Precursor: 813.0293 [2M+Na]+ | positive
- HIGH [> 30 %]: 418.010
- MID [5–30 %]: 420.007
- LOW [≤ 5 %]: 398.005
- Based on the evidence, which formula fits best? C15H13ClF3NO4S
- Instrument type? Bruker timsTOF Pro 2
- Which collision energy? 40 eV
- CCS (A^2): 252.5
